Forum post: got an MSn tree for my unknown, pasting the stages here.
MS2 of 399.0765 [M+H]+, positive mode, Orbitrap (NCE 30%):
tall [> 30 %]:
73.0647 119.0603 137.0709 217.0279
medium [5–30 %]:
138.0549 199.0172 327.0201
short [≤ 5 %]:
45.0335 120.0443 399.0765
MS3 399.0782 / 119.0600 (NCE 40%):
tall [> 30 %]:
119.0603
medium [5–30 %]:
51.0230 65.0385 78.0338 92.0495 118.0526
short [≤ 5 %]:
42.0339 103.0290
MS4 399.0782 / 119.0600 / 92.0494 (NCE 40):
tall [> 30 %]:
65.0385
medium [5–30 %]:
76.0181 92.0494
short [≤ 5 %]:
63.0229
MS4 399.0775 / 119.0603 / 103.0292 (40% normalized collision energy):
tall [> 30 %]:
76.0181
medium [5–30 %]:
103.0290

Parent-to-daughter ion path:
C17H20ClN2O5S+, minus C10H13ClO5S gives C7H7N2+, minus CHN gives C6H6N+
C17H20ClN2O5S+, minus C10H13ClO5S gives C7H7N2+, minus CH4 gives C6H3N2+
Empirical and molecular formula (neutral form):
C17H19ClN2O5S
Inferred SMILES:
COCC(C)Oc1ccc(Cl)cc1S(=O)(=O)NC(=O)c1ccnc(C)c1
